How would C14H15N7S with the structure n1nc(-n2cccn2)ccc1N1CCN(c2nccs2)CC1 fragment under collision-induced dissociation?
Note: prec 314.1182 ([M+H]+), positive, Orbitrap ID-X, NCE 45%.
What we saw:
314.1183=2
214.1087=17
188.0928=100
161.0819=4
160.0863=2
153.0477=6
127.0320=22
120.0552=4
100.0211=3
